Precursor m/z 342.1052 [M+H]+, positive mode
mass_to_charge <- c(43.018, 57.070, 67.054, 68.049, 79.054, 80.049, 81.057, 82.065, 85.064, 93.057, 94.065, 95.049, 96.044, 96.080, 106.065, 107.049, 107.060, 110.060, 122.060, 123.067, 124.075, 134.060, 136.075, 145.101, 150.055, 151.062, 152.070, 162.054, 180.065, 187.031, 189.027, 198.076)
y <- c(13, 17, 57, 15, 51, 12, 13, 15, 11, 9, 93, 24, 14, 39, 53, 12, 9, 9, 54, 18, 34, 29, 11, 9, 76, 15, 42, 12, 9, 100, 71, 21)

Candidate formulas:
C12H19Cl2F2N5 (-1.9 ppm), C15H14F3N3O3 (-2.4 ppm), C12H23NO6S2 (+3.6 ppm), C9H19ClF3N3O5 (+4.1 ppm), C8H14F3N9OS (-4.4 ppm); 42 CHNOPSFCl formulas within 5 ppm
Formula:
C15H14F3N3O3
Major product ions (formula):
189.027 C7H4F3N2O+; 150.055 C8H8NO2+; 94.065 C6H8N+
Diagnostic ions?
57.070 = butyl cation
Suggested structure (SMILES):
O=C(Nc1ccc(C(F)(F)F)nc1)c1coc(C2CCOCC2)n1
Instrument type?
Orbitrap ID-X
Collision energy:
NCE 60%
